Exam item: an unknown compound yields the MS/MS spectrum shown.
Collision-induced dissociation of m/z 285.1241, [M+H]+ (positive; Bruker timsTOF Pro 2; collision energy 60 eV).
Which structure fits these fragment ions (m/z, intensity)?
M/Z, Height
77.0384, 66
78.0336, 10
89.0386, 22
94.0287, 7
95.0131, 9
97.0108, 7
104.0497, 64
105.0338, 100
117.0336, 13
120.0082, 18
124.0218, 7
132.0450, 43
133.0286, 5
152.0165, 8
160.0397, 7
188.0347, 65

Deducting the [M+H]+ adduct from the precursor gives 285.1241 - 1.0073 = 284.1168 Da.
Mass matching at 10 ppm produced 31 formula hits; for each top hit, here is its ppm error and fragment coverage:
C9H16N8OS +0.2 ppm, 93%
C16H16N2O3 +2.6 ppm, 95%
C11H17ClN6O +5.6 ppm, 95%
C10H17N6O2P +6.2 ppm, 95%
C13H20N2O3S -9.3 ppm, 84%
Rather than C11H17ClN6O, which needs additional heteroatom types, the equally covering C16H16N2O3 is selected (+2.6 ppm, RDBE 10).
Fragment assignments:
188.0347 C10H6NO3+, loss of C6H11N
132.0450 C8H6NO+, loss of C8H11NO2
105.0338 C7H5O+, loss of C9H12N2O2
104.0497 C7H6N+, loss of C9H11NO3
77.0384 C6H5+, loss of C10H12N2O3
Fragment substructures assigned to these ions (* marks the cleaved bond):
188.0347 *C(=O)c1ccc(-c2ccco2)[nH]c1=O
Everything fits O=C(c1ccc(-c2ccco2)[nH]c1=O)N1CC2CCC1C2, a C16H16N2O3 molecule.
